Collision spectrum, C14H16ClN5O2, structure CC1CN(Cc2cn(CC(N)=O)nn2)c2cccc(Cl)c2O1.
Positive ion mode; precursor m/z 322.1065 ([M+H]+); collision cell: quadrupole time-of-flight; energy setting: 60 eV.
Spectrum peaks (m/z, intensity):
83.063	55
99.000	372
114.012	101
116.049	71
120.045	322
126.995	73
130.065	105
134.059	73
145.052	52
146.060	159
149.086	68
150.010	113
154.006	999
158.062	97
164.026	50
168.021	117
170.059	193
180.020	107
184.076	82
185.072	66
CCS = 175.7
